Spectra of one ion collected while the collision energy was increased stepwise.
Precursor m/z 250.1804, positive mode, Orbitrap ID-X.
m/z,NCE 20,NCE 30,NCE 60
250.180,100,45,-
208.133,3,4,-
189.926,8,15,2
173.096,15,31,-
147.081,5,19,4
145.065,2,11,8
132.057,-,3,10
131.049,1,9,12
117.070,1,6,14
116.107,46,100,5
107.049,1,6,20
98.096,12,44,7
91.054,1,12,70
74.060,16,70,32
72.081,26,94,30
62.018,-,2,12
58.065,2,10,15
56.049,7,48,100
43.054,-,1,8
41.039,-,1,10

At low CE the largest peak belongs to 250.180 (C15H24NO2+); by high CE, 56.049 (C3H6N+) is largest.
1. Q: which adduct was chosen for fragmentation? [M+H]+
2. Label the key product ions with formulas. 173.096 C12H13O+, 147.081 C10H11O+, 145.065 C10H9O+, 132.057 C9H8O+, 131.049 C9H7O+, 117.070 C9H9+, 116.107 C6H14NO+, 107.049 C7H7O+
3. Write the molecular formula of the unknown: C15H23NO2
4. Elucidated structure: C=CCc1ccccc1OCC(O)CNC(C)C
5. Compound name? Alprenolol
